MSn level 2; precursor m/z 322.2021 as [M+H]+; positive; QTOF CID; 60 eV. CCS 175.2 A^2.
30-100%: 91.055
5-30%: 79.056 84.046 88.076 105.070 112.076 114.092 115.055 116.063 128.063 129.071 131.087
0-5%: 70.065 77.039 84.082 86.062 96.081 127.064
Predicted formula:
C18H27NO4
Canonical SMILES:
COCC1CN(C(=O)C(C)(O)C(C)c2ccccc2)CC(C)O1
